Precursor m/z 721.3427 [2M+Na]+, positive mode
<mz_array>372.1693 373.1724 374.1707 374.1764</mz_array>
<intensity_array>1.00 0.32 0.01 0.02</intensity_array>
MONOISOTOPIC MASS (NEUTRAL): 349.1790
What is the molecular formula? C21H23N3O2
Which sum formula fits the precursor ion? C42H46N6NaO4+
Instrument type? Bruker timsTOF Pro 2
CE: 20/40/60 eV combined
CCS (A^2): 281.8
